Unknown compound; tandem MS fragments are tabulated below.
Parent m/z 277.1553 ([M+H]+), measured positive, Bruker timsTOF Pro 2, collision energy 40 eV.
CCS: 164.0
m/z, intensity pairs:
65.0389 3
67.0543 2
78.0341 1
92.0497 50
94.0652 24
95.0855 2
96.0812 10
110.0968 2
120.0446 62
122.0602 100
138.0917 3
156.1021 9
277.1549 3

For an [M+H]+ ion, the uncharged species has mass 277.1553 - 1.0073 = 276.1480 Da.
Filtering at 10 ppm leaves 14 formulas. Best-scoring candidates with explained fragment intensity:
C15H20N2O3 +2.3 ppm, 100%
C9H21N6O2P +6.0 ppm, 77%
C8H17FN8O2 +7.9 ppm, 77%
Fragment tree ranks C15H20N2O3 first (+2.3 ppm, RDBE 7).
Reading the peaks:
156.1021 C8H14NO2+, loss of C7H7NO
122.0602 C7H8NO+, loss of C8H13NO2
120.0446 C7H6NO+, loss of C8H15NO2
96.0812 C6H10N+, loss of C9H11NO3
94.0652 C6H8N+, loss of C9H13NO3
92.0497 C6H6N+, loss of C9H15NO3
Fragment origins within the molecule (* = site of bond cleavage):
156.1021 *N1CCCC(CCC(=O)O)C1
122.0602 *C(=O)c1cncc(C)c1
120.0446 *C(=O)c1cncc(C)c1
96.0812 *CC1CCCN(*)C1
Best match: Cc1cncc(C(=O)N2CCCC(CCC(=O)O)C2)c1 [C15H20N2O3]
Isomers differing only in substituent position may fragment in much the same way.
